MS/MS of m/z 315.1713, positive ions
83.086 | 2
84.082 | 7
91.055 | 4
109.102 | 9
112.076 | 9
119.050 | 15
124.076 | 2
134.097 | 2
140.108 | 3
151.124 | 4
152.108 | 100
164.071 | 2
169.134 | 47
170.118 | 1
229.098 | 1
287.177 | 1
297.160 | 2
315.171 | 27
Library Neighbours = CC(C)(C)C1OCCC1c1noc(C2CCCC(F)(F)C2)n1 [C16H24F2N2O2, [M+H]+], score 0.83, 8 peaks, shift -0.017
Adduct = [M+H]+
Formula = C18H22N2O3
Fragments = 169.134 C9H17N2O+, 119.050 C8H7O+, 109.102 C8H13+
Rdbe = 9
Smiles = CC(C)(C)C1OCCC1c1noc(C2Cc3ccccc3O2)n1
Instrument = Bruker timsTOF Pro 2
Collision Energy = 20 eV
Ccs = 173.4
